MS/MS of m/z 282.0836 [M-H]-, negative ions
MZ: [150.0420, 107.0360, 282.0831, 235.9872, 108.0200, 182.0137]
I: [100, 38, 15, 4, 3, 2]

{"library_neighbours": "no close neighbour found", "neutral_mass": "283.0917", "candidate_formulas": "C13H18ClN3S (-0.4 ppm), C8H15F2N5O2S (-2.0 ppm), C10H13N5O5 (-2.8 ppm), C9H19FN3O2PS (-3.8 ppm), C9H16F2N3O3P (+4.0 ppm); 14 CHNOPSFCl formulas within 5 ppm", "formula": "C10H13N5O5", "class": "Nucleosides, nucleotides, and analogues / Purine nucleosides", "np_class": "Carbohydrates; Nucleosides", "name": "isoguanosine", "smiles": "Nc1[nH]c(=O)nc2c1ncn2C1OC(CO)C(O)C1O", "main_family": "Euphorbiaceae", "instrument": "Orbitrap ID-X", "collision_energy": "NCE 20/30/60 merged"}
